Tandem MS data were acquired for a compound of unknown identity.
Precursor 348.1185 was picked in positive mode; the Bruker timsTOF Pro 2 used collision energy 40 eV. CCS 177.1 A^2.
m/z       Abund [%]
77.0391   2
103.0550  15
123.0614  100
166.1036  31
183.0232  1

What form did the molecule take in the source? [M+H]+. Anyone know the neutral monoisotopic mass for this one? 347.1104. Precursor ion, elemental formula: C17H19FN3O2S+. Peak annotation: 166.1036 C10H13FN+; 123.0614 C8H8F+. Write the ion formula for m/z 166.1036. C10H13FN+. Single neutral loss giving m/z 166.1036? C7H6N2O2S. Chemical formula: C17H18FN3O2S. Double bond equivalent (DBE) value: 10. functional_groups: tertiary amine, sulfonamide, benzene ring, aryl fluoride. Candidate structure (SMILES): CN(CCc1ccc(F)cc1)CC1=Nc2ccccc2S(=O)(=O)N1.
